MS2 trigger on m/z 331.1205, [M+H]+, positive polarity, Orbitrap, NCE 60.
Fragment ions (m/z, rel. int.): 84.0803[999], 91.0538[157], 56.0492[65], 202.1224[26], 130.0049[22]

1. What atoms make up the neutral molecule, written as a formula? C18H19ClN2O2
2. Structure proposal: O=C(Cc1ccccc1)N1CCCC(Oc2ccncc2Cl)C1
